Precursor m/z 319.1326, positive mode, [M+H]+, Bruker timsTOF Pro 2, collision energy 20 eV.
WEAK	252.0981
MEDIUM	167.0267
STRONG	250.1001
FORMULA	C16H19ClN4O
FRAGMENTS	250.1001 C14H17ClNO+, 167.0267 C9H8ClO+
GROUPS	amide; benzene ring; pyrrolidine; aryl chloride
SMILES	c1cn(CC2CCCN2C(=O)c2cc(C)c(C)cc2Cl)nn1
NAME	1-{[(2S)-1-(2-chloro-4,5-dimethylbenzoyl)pyrrolidin-2-yl]methyl}-1H-1,2,3-triazole
